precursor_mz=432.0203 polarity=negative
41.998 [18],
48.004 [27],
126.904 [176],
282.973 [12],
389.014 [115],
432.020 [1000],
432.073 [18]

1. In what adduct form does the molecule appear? [M-H]-
2. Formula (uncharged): C18H16IN3O2
3. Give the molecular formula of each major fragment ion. 389.014 C17H14IN2O-, 126.904 I-
4. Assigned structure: COc1cccc(Nc2c(C(N)=O)cnc3c(C)cc(I)cc23)c1
5. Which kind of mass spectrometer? Orbitrap ID-X
6. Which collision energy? 20% (normalized)
